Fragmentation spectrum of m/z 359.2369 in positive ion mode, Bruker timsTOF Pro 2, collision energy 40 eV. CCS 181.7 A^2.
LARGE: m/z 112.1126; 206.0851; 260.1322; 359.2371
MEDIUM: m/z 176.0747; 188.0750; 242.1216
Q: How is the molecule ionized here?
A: [M+H]+
Q: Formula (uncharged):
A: C18H34N2O3S
Q: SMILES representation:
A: O=S1(=O)CCC(O)(CN2CCCC(CN3CCCCCC3)C2)CC1
